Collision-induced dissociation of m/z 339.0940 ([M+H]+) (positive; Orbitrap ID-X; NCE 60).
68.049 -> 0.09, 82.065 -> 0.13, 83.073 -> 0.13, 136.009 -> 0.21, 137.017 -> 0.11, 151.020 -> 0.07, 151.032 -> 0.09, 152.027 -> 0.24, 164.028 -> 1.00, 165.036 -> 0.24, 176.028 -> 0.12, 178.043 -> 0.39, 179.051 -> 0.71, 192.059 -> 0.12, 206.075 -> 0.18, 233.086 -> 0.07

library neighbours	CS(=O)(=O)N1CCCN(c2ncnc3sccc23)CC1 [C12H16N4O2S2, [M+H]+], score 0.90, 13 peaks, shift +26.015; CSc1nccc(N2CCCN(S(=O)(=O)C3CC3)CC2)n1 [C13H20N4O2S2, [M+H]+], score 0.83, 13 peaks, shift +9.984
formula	C14H18N4O2S2
smiles	O=S(=O)(C1CC1)N1CCCN(c2ncnc3sccc23)CC1
